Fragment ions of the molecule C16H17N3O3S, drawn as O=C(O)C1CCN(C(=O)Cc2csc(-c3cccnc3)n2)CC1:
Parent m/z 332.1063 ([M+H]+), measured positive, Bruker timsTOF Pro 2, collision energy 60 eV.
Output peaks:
- high (> 30 %): 175.0329 [C9H7N2S+] / 84.0818 [C5H10N+] / 105.0457 / 70.9961 / 112.0764 [C6H10NO+]
- mid (5–30 %): 203.0284 [C10H7N2OS+] / 131.0612 / 176.0404 [C9H8N2S+]
CCS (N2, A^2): 179.9
